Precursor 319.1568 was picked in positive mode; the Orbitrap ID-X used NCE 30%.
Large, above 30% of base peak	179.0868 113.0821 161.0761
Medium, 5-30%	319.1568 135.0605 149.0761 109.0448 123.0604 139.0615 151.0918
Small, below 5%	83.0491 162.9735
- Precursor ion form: [M+H]+
- MolecularFormula: C16H19FN4O2
- Predicted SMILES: Fc1cccc(C2(C(=O)Nc3nncn3CC)CCOCC2)c1
